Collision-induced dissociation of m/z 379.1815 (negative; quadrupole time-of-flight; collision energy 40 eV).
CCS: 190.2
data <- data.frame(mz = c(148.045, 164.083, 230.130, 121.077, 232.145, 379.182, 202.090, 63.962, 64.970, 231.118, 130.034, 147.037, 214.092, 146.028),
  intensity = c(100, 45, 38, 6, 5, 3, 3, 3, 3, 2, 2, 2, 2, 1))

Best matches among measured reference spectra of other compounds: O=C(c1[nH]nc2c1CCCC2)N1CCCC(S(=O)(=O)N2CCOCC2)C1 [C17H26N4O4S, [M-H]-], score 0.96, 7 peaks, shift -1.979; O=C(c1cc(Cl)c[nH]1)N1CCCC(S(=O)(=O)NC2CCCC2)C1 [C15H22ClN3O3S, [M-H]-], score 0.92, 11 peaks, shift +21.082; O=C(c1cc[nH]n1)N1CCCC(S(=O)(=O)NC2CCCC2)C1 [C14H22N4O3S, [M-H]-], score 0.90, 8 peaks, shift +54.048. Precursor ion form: [M-H]-. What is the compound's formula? C18H28N4O3S. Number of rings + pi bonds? 7. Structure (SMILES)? O=C(c1[nH]nc2c1CCCC2)N1CCCC(S(=O)(=O)NC2CCCC2)C1. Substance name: N-cyclopentyl-1-(4,5,6,7-tetrahydro-2H-indazole-3-carbonyl)piperidine-3-sulfonamide.
